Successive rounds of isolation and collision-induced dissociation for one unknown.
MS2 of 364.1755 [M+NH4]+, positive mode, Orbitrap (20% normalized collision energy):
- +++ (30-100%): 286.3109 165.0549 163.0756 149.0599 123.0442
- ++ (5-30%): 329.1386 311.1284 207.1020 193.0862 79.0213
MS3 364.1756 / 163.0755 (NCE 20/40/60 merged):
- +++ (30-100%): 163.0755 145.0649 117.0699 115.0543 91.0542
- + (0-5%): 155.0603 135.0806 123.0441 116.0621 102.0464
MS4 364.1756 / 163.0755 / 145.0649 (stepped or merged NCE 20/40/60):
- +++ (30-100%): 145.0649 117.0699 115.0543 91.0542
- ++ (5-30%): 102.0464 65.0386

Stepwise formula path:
C19H26NO6+, minus C9H15NO4 gives C10H11O2+, minus H2O gives C10H9O+
{"formula": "C19H22O6", "class": "Phenylpropanoids and polyketides > Diarylheptanoids > Linear diarylheptanoids", "smiles": "O=C(CCc1ccc(O)c(O)c1)CCC(O)Cc1ccc(O)c(O)c1"}
